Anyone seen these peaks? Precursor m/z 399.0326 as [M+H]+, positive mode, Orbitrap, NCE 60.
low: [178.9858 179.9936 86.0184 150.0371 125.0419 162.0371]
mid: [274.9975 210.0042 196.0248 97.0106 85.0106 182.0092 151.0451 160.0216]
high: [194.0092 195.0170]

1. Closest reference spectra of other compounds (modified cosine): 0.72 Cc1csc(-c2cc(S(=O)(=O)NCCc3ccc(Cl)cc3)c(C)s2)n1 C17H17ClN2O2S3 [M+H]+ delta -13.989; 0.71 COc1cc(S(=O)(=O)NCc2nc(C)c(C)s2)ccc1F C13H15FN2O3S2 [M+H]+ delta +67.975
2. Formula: C16H18N2O2S4
3. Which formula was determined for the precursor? C16H19N2O2S4+
4. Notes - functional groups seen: sulfonamide; thiophene; thiazole
5. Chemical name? 5-(4-ETHYL-1,3-THIAZOL-2-YL)-N-[1-(THIOPHEN-2-YL)PROPYL]THIOPHENE-2-SULFONAMIDE
6. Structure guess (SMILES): CCc1csc(-c2ccc(S(=O)(=O)NC(CC)c3cccs3)s2)n1
